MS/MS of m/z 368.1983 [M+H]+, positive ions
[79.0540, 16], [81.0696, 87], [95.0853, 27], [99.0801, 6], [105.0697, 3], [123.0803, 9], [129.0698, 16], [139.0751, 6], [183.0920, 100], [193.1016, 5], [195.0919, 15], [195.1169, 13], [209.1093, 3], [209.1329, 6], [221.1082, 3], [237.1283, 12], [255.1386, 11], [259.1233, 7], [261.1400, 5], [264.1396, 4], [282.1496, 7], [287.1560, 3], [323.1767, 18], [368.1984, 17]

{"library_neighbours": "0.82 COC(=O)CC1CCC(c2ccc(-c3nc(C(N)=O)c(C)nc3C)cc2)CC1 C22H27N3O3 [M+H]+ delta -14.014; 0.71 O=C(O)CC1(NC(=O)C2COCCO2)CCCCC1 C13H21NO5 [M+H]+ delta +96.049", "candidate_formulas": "C18H26FN3O4 (+0.8 ppm), C14H25N9OS (+2.0 ppm), C21H25N3O3 (+3.9 ppm); 24 CHNOPSFCl formulas within 5 ppm", "formula": "C21H25N3O3", "smiles": "Cc1nc(C)c(-c2ccc(C3CCC(CC(=O)O)CC3)cc2)nc1C(N)=O", "instrument": "Orbitrap ID-X", "collision_energy": "45% (normalized)"}
